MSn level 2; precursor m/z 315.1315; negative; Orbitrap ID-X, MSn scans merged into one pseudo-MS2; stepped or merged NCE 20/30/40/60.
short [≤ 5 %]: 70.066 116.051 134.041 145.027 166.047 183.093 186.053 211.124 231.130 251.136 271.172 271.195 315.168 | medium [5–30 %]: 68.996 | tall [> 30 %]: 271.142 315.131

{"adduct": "[M-H]-", "neutral_mass": "316.1399", "formula": "C15H19F3N2O2", "precursor_ion": "C15H18F3N2O2-", "fragments": "271.142 C14H18F3N2-; 211.124 C14H15N2-; 68.996 CF3-", "neutral_losses": "CO2 (carbon dioxide) to 271.142", "smiles": "CCN1CCN(Cc2ccc(C(=O)O)cc2C(F)(F)F)CC1"}
